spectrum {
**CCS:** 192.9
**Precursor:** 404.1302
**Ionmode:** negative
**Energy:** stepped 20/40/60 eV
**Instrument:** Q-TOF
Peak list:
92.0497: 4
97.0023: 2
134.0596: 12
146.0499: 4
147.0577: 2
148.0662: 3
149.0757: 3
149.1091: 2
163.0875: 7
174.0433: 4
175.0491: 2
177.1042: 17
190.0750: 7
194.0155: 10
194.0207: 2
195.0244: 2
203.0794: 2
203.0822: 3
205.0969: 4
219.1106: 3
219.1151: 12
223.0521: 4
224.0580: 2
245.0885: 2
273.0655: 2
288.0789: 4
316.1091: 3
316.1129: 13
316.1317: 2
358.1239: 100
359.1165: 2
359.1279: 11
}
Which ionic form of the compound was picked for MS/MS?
[M+HCOO]-
Molecular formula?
C18H21N3O3S
Which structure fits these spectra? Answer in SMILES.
CCN(CC(=O)NCc1cccs1)C(=O)c1cccc(NC(C)=O)c1
